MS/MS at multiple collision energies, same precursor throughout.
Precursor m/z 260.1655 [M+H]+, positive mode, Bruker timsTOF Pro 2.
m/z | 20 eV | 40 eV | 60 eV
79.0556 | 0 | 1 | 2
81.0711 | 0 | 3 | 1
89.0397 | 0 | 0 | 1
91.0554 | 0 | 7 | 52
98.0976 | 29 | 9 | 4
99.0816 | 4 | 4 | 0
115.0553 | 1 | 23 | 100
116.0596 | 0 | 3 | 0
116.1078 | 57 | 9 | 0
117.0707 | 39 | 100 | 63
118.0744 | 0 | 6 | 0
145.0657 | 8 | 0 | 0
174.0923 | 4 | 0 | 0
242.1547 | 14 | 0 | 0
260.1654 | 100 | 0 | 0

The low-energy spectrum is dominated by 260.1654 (C16H22NO2+), the high-energy spectrum by 115.0553 (C9H7+).
FRAGMENTS	242.1547 C16H20NO+, 117.0707 C9H9+, 116.1078 C6H14NO+, 115.0553 C9H7+, 98.0976 C6H12N+, 91.0554 C7H7+
FORMULA	C16H21NO2
SMILES	CC1(CO)CCCN1C(=O)C1Cc2ccccc2C1
NAME	[1-(2,3-dihydro-1H-indene-2-carbonyl)-2-methylpyrrolidin-2-yl]methanol
